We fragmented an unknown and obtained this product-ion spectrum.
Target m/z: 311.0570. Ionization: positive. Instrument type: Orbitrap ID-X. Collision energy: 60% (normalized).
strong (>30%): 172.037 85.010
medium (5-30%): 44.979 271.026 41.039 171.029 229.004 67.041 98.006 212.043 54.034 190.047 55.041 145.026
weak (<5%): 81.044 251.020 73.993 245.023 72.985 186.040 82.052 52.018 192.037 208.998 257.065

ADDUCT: [M+H]+
FORMULA: C13H9F3N4S
SMILES: FC(F)(F)c1cccc(-c2nnc3sc(C4CC4)nn23)c1
